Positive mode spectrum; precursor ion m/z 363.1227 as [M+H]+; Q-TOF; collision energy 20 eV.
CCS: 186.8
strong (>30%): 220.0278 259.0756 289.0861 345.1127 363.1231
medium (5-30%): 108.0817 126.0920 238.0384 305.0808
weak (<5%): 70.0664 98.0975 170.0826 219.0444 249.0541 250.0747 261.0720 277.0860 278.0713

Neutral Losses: H2O (water) to 345.1127
Formula: C17H19ClN4O3
Name: 3-{1-[1-(4-chlorophenyl)-5-methyl-1H-1,2,4-triazol-3-yl]-N-cyclopropylformamido}-2-methylpropanoic acid
Smiles: Cc1nc(C(=O)N(CC(C)C(=O)O)C2CC2)nn1-c1ccc(Cl)cc1
